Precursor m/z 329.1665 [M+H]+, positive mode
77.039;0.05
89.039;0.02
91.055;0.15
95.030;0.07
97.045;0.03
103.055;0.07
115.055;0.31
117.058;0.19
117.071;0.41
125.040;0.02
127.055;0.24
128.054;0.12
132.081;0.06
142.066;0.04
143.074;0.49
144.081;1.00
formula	C19H21FN2O2
diagnostic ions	77.039 = phenyl
groups	alcohol, secondary amine, benzene ring, indole, aryl fluoride
smiles	OC(CNCCc1c[nH]c2ccccc12)COc1ccc(F)cc1
name	1-(4-fluorophenoxy)-3-{[2-(1H-indol-3-yl)ethyl]amino}propan-2-ol
instrument	Bruker timsTOF Pro 2
collision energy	60 eV
ccs	174.1
